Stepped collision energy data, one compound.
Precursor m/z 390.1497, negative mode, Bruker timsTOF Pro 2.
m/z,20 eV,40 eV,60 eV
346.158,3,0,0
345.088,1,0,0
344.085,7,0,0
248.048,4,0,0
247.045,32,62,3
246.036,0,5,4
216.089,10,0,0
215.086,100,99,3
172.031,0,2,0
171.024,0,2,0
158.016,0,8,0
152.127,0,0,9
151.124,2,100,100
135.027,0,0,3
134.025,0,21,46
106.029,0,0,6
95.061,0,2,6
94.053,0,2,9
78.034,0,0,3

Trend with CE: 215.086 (C9H15N2O2S-) dominant early, 151.124 (C9H15N2-) dominant late.
{"adduct": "[M-H]-", "formula": "C19H25N3O4S", "smiles": "n1(CC(C)C)nc(C)c(S(=O)(=O)N2CCC(C(=O)O)c3ccccc32)c1C"}
